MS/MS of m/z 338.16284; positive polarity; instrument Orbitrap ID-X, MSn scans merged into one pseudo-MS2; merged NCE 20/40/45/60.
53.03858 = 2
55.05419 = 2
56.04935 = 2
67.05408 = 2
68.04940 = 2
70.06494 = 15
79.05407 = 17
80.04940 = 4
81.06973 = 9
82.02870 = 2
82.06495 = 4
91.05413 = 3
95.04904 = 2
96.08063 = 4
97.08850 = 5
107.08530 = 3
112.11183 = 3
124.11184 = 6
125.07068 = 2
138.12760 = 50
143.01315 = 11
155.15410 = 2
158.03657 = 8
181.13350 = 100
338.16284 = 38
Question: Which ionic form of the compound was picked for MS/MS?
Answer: [M+H]+
Question: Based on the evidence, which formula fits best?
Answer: C17H24ClN3O2
Question: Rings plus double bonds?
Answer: 7
Question: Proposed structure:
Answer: COc1ccc(Cl)cc1NC(=O)NC1CC2CCCC(C1)N2C
